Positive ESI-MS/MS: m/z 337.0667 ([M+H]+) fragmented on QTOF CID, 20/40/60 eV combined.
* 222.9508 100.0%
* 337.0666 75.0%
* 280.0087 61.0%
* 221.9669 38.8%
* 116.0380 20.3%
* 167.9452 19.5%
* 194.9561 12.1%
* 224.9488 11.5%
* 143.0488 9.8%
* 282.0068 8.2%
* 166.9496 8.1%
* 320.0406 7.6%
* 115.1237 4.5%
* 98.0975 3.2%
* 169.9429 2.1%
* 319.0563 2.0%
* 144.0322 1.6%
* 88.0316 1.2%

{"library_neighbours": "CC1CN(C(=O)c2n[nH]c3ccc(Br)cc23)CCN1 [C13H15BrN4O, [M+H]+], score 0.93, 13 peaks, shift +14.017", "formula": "C14H17BrN4O", "fragments": "280.0087 C11H11BrN3O+; 222.9508 C8H4BrN2O+; 221.9669 C8H5BrN3+", "smiles": "CC1CN(C(=O)c2n[nH]c3ccc(Br)cc23)CC(C)N1"}
